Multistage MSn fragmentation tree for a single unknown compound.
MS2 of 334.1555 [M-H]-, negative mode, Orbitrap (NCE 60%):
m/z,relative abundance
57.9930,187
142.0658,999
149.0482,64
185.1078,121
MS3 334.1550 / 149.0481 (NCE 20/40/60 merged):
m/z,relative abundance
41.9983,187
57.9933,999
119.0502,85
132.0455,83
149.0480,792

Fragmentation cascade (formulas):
C20H20N3O2-, minus C12H13N2 gives C8H7NO2-
formula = C20H21N3O2
smiles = CN1CCc2c(c3ccccc3n2Cc2ccc(C(=O)NO)cc2)C1
name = Tubastatin A
